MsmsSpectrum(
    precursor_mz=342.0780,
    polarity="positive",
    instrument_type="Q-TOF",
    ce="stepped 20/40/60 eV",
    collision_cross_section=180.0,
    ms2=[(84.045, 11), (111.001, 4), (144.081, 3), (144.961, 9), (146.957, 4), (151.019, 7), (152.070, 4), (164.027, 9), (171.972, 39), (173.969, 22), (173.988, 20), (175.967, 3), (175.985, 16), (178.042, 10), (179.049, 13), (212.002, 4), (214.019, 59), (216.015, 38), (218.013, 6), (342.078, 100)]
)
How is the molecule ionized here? [M+H]+
Top-ranked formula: C15H17Cl2N3O2
What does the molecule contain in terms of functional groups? amide, lactam, aniline nitrogen, benzene ring, pyrrolidine, aryl chloride
Suggested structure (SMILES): O=C1CC(C(=O)NC2CCN(c3ccc(Cl)cc3Cl)C2)CN1
